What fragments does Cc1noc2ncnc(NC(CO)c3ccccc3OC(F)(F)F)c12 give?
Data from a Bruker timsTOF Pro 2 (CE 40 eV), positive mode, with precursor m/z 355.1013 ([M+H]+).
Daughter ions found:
(79.0293, 5) / (81.0453, 6) / (82.0292, 10) / (91.0545, 100) "C7H7+" / (97.0403, 2) / (107.0243, 81) / (109.0449, 5) / (119.0495, 15) "C8H7O+" / (124.0508, 31) / (151.0616, 61) "C6H7N4O+"
CCS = 172.5
